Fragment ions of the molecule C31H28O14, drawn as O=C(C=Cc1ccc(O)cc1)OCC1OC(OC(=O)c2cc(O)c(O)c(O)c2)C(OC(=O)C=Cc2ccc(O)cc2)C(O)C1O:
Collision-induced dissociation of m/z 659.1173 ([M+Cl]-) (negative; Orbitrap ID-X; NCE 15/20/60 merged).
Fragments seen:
117.0345; 19 | 119.0501; 24 | 123.0086; 11 | 124.0165; 11 | 125.0243; 55 | 145.0294; 87 | 163.0400; 13 | 169.0142; 100 | 211.0247; 22 | 313.0562; 13 | 459.0917; 27 | 623.1393; 17
